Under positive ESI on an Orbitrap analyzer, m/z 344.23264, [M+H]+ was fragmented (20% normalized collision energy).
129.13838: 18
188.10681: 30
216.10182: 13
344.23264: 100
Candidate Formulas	C17H33ClF3N (0.0 ppm), C20H29N3O2 (-1.8 ppm), C13H29N9S (-3.8 ppm); 10 CHNOPSFCl formulas within 5 ppm
Formula	C20H29N3O2
Class	Amino acids, peptides, and analogues
Smiles	CCCN1CCN(C(=O)CN2C(=O)C(C)(C)c3cc(C)ccc32)CC1
Name	3,3,5-TRIMETHYL-1-[2-OXO-2-(4-PROPYLPIPERAZIN-1-YL)ETHYL]-2,3-DIHYDRO-1H-INDOL-2-ONE
